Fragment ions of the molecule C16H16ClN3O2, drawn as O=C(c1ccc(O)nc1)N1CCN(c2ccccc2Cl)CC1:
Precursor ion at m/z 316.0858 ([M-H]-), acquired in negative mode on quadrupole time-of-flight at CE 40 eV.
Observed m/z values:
316.086 100 C16H15ClN3O2-
274.087 18
189.068 24
136.041 34 C7H6NO2-
94.029 57 C5H4NO-
CCS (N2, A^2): 185.0
